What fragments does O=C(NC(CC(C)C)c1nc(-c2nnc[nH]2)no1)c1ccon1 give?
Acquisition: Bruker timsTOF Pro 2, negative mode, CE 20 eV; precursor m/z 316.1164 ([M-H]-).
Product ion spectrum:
108.032	100
261.112	11
247.096	9
233.116	8
